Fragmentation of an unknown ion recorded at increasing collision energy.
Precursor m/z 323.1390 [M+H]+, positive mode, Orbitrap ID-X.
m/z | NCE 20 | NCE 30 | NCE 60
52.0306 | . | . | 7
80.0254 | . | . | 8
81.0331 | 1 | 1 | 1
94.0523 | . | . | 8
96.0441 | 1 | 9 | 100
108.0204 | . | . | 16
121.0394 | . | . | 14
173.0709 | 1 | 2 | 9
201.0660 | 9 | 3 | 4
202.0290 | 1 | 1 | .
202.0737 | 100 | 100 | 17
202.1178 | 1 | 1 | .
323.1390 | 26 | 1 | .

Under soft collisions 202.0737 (C11H10N2O2+) leads; under hard collisions 96.0441 (C5H6NO+) leads.
1. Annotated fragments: 202.0737 C11H10N2O2+; 121.0394 C6H5N2O+; 108.0204 C6H4O2+; 96.0441 C5H6NO+
2. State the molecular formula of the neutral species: C19H18N2O3
3. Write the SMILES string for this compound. Cc1ccc(C)c(OCc2ccc(C(=O)Nc3ccncc3)o2)c1
